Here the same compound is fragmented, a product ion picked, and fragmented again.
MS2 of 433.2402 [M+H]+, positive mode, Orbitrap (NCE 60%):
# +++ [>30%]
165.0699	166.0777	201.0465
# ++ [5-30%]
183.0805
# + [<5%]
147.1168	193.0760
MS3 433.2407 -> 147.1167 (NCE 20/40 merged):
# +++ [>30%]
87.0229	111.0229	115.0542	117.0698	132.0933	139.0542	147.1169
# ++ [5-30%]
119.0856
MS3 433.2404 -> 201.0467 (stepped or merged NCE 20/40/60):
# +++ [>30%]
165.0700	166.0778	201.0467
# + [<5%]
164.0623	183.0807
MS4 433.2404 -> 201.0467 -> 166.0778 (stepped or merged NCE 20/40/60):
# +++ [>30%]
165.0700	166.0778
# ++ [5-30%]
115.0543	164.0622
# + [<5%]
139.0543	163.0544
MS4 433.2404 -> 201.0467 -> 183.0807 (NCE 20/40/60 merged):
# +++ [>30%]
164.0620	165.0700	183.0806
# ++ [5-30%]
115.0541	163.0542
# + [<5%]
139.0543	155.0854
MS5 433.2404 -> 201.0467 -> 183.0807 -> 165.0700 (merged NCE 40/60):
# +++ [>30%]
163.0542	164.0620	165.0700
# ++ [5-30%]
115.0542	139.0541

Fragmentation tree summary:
C28H34ClN2+ -(C17H19ClN2)-> C11H15+
C28H34ClN2+ -(C15H24N2)-> C13H10Cl+ -(Cl)-> C13H10+
Best-fit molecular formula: C28H33ClN2. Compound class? Benzenoids > Benzene and substituted derivatives > Diphenylmethanes. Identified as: Buclizine. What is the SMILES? CC(C)(C)c1ccc(CN2CCN(C(c3ccccc3)c3ccc(Cl)cc3)CC2)cc1.
